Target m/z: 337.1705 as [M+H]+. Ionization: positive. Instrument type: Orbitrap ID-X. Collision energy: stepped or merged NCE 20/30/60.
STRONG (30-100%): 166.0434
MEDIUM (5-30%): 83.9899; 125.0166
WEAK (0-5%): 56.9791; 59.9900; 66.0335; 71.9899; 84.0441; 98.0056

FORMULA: C16H24N4O2S
RDBE: 7
GROUPS: secondary amine; imidazole
SMILES: c1(C)nc2sc(C)nn2c1CNC1CCOC2(CCOCC2)C1
